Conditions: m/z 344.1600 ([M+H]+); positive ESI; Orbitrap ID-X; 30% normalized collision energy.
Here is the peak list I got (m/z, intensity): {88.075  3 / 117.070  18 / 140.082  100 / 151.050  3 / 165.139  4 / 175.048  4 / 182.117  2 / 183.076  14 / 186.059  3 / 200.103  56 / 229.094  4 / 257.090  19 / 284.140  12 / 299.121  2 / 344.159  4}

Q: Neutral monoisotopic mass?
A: 343.1532
Q: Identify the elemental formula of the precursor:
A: C18H22N3O4+
Q: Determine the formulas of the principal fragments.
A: 284.140 C16H18N3O2+, 200.103 C8H14N3O3+, 183.076 C8H11N2O3+, 140.082 C6H10N3O+, 117.070 C9H9+
Q: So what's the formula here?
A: C18H21N3O4
Q: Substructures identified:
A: ester; amide; methoxy; benzene ring; pyrazole
Q: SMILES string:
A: COC(=O)C(Cc1c[nH]n(C)c1=O)NC(=O)C1Cc2ccccc2C1
